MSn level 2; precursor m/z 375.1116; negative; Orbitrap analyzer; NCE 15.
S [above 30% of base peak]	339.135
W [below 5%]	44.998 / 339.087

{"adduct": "[M+Cl]-", "candidate_formulas": "C19H20N2O4 (-0.3 ppm), C7H20F4N8OS (+1.5 ppm), C13H21N6O3P (+2.7 ppm), C14H23F3N2O2S (-3.0 ppm), C15H27F2O2PS (-4.5 ppm); 31 CHNOPSFCl formulas within 5 ppm", "formula": "C19H20N2O4", "fragments": "339.135 C19H19N2O4-", "groups": "amide; benzene ring; pyrrolidine", "smiles": "Cc1cc(=O)oc(C)c1C(=O)Nc1ccccc1C(=O)N1CCCC1"}
